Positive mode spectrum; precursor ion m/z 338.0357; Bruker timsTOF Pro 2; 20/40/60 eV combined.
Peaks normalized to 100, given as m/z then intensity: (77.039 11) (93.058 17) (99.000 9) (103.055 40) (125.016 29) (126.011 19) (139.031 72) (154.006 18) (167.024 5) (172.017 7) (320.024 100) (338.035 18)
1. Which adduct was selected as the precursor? [M+H]+
2. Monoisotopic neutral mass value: 337.0272
3. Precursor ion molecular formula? C16H14Cl2NO3+
4. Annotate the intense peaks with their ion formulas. 320.024 C16H12Cl2NO2+; 139.031 C8H8Cl+; 103.055 C8H7+
5. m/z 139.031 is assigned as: C8H8Cl+
6. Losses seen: H2O (water) to 320.024
7. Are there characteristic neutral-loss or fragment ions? 125.016 = chlorobenzyl, 77.039 = phenyl
8. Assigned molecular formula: C16H13Cl2NO3
9. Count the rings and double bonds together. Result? 10
10. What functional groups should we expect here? carboxylic acid, amide, benzene ring, aryl chloride
11. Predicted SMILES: O=C(CCc1cccc(Cl)c1)Nc1ccc(Cl)c(C(=O)O)c1
